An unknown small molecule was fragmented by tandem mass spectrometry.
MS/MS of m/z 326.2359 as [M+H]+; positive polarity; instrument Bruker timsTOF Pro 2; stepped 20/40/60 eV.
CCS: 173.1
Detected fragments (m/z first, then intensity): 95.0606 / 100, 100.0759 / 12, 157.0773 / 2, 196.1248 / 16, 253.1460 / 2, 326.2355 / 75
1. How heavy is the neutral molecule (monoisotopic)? 325.2278
2. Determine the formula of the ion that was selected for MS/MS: C16H29FN5O+
3. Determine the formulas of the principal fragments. 196.1248 C10H15FN3+; 100.0759 C5H10NO+; 95.0606 C5H7N2+
4. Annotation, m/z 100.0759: C5H10NO+
5. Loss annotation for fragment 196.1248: C6H14N2O
6. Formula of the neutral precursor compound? C16H28FN5O
7. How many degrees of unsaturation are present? 5
8. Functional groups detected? tertiary amine; urea; pyrrolidine; pyrazole
9. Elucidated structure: CC(C)N(C)C(=O)N(C)CC1CC(F)CN1Cc1ccnn1C
